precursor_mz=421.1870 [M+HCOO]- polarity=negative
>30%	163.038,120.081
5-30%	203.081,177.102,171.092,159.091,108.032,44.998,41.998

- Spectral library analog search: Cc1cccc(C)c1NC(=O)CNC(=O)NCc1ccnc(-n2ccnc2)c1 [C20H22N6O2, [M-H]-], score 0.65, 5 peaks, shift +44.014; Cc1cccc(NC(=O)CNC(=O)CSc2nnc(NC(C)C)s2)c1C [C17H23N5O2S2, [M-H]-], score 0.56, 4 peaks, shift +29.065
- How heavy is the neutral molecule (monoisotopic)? 376.1899
- Identify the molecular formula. C22H24N4O2
- Calculated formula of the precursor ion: C23H25N4O4-
- Interpreted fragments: 177.102 C10H13N2O-; 163.038 C7H5N3O2-; 120.081 C8H10N-; 108.032 C5H4N2O-; 41.998 CNO-
- Write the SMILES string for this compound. Cc1cccc(C)c1NC(=O)CNC(=O)c1cnn(Cc2ccccc2)c1C
- Instrument: Orbitrap ID-X
- Collision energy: NCE 60
